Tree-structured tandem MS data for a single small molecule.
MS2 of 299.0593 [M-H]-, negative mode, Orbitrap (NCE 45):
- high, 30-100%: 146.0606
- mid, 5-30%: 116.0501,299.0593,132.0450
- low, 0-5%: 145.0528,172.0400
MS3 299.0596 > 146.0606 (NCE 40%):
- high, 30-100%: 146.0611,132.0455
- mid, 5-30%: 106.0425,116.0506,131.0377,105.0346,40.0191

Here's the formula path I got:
C16H12ClN2O2- -(C7H4ClNO)-> C9H8NO-
Chemical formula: C16H13ClN2O2
Annotated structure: c12cccc(C)c1onc2CC(=O)Nc1ccc(Cl)cc1
